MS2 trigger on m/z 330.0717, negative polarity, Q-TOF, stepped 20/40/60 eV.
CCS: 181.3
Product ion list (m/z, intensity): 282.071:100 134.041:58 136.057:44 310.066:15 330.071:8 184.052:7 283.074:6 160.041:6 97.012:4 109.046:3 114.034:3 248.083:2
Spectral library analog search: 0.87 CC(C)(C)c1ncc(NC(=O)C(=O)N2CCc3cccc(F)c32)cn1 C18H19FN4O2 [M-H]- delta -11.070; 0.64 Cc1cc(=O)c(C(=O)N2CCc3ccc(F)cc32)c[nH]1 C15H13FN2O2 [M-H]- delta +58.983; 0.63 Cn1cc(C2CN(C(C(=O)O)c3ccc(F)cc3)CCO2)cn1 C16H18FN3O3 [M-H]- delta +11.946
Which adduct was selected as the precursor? [M-H]-
Which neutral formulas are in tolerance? C16H14FN3O2S (-0.3 ppm), C14H19FNO3PS (-5.3 ppm), C10H19ClFN3O4S (+6.3 ppm), C13H15ClF5NO (+8.3 ppm); 76 CHNOPSFCl formulas within 10 ppm
What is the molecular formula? C16H14FN3O2S
Annotated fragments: 310.066 C16H12N3O2S-; 282.071 C15H12N3OS-; 160.041 C9H6NO2-; 136.057 C8H7FN-; 134.041 C8H5FN-
Groups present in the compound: amide; benzene ring; thiazole; aryl fluoride
Report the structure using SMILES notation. O=C(Nc1nc(C2CC2)cs1)C(=O)N1CCc2cccc(F)c21
